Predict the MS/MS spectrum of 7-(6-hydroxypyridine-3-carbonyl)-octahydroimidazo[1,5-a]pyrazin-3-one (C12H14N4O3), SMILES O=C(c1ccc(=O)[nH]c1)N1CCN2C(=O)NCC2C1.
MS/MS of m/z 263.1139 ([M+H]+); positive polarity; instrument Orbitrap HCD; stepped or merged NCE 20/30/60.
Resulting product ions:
122.0235	100	C6H4NO2+
142.0974	30	C6H12N3O+
263.1135	17	C12H15N4O3+
94.0283	13	C5H4NO+
112.0389	8
54.0336	4	C3H4N+
56.0492	4	C3H6N+
138.1025	3
